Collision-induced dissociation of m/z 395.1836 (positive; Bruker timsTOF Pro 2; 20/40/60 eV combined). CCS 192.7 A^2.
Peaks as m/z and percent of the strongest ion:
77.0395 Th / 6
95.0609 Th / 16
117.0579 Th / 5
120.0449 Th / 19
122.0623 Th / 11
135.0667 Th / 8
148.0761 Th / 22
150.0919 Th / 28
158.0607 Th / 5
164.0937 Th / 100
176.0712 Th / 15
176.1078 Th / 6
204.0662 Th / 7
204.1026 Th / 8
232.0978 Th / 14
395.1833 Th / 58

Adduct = [M+H]+
Fragments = 164.0937 C7H10N5+; 150.0919 C9H12NO+; 148.0761 C9H10NO+
Diagnostic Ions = 77.0395 = phenyl
Formula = C20H22N6O3
Rdbe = 13
Groups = lactam, aniline nitrogen, benzene ring
Smiles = CCNc1cnc(-c2noc(C3CC(=O)N(c4ccccc4OCC)C3)n2)cn1
